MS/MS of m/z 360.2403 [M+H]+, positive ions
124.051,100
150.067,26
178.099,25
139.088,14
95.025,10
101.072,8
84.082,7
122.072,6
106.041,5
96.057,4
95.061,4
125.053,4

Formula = C19H29N5O2
Fragments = 178.099 C9H12N3O+; 150.067 C7H8N3O+; 124.051 C5H6N3O+
Diagnostic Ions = 84.082 = tetrahydropyridinium (piperidine type)
Smiles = O=C1NCCCN1C1CCN(c2cncc(OC3CCCCC3)n2)CC1
Instrument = Bruker timsTOF Pro 2
Collision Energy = 60 eV
Ccs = 193.5
